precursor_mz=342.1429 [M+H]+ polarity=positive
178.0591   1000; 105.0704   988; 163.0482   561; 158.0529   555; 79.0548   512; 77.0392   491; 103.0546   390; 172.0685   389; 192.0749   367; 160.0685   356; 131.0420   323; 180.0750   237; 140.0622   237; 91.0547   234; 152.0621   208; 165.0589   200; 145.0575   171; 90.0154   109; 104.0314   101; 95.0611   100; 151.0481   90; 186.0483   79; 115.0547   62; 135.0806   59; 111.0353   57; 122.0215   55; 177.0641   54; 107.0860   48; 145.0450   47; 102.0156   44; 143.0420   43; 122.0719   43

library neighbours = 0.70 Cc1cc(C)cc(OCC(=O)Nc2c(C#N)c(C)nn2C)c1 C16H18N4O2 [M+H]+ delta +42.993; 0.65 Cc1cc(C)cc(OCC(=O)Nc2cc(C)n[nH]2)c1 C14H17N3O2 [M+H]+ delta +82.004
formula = C16H18F3N3O2
fragments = 192.0749 C7H9F3N3+; 178.0591 C6H7F3N3+; 172.0685 C7H8F2N3+; 163.0482 C6H6F3N2+; 158.0529 C6H6F2N3+; 105.0704 C8H9+; 103.0546 C8H7+; 79.0548 C6H7+
rdbe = 8
smiles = FC(F)(F)c1c(C)nn(C)c1NC(=O)COc1cc(C)cc(C)c1
instrument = Bruker timsTOF Pro 2
collision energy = 60 eV
ccs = 181.5
